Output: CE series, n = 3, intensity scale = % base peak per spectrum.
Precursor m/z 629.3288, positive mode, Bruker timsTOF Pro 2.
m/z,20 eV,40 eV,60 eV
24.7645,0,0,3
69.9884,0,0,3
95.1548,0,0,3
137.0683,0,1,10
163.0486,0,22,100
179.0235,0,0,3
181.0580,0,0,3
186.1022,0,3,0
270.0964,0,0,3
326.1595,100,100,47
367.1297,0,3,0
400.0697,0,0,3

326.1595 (C15H21N5NaO2+) dominates at low energy and 163.0486 (C6H8N2NaO2+) at high energy.
Which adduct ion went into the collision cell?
[2M+Na]+
Write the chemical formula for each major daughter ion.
326.1595 C15H21N5NaO2+, 163.0486 C6H8N2NaO2+, 137.0683 C5H10N2NaO+
Chemical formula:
C15H21N5O2
Enter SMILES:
CC(C)(C)n1cc(C#N)cc1NC(=O)NC1CCCNC1=O
